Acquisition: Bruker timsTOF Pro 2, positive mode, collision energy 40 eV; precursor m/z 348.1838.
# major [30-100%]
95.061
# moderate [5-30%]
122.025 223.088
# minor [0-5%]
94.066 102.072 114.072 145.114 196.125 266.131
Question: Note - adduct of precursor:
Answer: [M+H]+
Question: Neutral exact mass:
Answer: 347.1758
Question: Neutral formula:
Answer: C17H22FN5O2
Question: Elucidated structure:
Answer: CN(CC1CC(F)CN1Cc1nccn1C)C(=O)c1ccc(O)nc1
